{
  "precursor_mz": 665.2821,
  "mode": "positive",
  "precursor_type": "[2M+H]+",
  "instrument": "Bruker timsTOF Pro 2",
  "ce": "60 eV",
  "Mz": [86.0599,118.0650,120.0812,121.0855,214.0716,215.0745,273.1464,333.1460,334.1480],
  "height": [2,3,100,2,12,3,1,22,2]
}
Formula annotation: C17H20N2O5
Elucidated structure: Cc1ccc(N2CC(C(=O)N3CCOC(C(=O)O)C3)CC2=O)cc1
